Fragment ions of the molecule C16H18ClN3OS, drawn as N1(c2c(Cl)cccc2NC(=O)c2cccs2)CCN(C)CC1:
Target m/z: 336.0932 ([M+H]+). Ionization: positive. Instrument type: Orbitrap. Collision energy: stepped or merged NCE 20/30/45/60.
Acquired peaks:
# Major, above 30% of base peak
110.9894 [C5H3OS+] 156.9849 336.0924 [C16H19ClN3OS+] 111.0550
# Moderate, 5-30%
226.0432 70.0284
# Minor, below 5%
58.0648 [C3H8N+] 221.0720 42.0336 [C2H4N+]
